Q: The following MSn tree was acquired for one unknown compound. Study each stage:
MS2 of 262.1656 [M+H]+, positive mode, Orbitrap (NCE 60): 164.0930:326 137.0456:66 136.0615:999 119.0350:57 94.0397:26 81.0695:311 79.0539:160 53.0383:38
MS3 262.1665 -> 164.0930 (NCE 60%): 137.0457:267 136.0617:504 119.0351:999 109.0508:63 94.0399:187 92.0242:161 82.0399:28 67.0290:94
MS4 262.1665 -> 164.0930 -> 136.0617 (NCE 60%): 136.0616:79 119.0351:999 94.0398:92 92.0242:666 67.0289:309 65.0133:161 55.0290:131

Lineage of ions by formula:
C13H20N5O+ -(C6H10O)-> C7H10N5+ -(C2H4)-> C5H6N5+
Which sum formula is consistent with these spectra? C13H19N5O. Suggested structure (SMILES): C1CC(Nc2ncnc3c2ncn3CC)CCC1O.
